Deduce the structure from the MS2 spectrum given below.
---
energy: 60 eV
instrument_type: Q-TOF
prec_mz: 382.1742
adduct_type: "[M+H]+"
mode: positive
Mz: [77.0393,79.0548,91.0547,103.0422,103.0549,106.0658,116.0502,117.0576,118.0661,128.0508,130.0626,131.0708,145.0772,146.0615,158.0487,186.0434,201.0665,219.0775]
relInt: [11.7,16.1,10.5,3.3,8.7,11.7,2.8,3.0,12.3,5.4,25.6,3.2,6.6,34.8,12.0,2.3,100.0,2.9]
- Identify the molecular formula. C19H22F3N3O2
- Connectivity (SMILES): c1(C)ccc(-n2[nH]c(C(=O)N3CCC(C(F)(F)F)C(C)(C)C3)cc2=O)cc1
